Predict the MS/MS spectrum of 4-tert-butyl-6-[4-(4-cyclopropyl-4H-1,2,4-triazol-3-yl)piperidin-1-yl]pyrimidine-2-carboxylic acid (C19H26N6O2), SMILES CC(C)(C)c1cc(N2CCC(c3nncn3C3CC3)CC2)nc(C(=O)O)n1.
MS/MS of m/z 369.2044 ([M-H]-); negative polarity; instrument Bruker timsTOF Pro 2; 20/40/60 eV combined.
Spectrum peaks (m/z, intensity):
strong (>30%): 285.1839 369.2052
medium (5-30%): 122.0721 150.1042 151.0997
weak (<5%): 107.0496 134.0726 325.2150
CCS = 196.0
